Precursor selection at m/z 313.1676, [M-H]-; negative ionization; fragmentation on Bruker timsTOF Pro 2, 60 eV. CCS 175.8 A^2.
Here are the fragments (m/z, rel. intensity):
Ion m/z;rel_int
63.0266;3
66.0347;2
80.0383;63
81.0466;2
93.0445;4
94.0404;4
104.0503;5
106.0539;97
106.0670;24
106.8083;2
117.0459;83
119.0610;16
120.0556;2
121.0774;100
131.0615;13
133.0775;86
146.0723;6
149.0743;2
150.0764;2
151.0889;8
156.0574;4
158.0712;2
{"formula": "C17H22N4O2", "smiles": "Cc1cccnc1CCNC(=O)C1CCCOC1c1ncc[nH]1"}
